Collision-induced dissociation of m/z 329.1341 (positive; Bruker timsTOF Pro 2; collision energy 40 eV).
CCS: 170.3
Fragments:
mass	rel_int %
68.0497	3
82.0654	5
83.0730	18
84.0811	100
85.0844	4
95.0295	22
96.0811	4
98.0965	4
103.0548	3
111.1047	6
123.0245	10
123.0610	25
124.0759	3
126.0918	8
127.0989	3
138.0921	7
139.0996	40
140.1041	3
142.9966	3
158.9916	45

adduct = [M+H]+
fragments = 158.9916 C6H4FO2S+; 139.0996 C8H13NO+; 95.0295 C6H4F+; 84.0811 C5H10N+; 83.0730 C5H9N+
diagnostic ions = 84.0811 = tetrahydropyridinium (piperidine type)
formula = C15H21FN2O3S
groups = amide; sulfone; secondary amine; benzene ring; piperidine; aryl fluoride
smiles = CNC1CCCN(C(=O)C(C)S(=O)(=O)c2ccc(F)cc2)C1
